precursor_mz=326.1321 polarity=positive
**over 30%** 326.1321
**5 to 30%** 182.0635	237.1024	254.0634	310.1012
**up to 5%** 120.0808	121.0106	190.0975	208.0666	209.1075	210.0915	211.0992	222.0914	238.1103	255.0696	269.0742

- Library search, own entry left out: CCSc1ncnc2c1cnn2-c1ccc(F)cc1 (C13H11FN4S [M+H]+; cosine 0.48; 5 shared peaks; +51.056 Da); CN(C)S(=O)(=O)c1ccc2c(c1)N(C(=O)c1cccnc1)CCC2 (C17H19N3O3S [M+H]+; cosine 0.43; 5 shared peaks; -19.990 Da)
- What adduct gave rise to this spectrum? [M+H]+
- What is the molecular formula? C18H19N3OS
- Structure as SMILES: CNc1nc(-c2ccccc2)c(-c2ncc(C)c(OC)c2C)s1
- Which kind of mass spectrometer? Orbitrap ID-X
- Energy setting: merged NCE 20/45/60
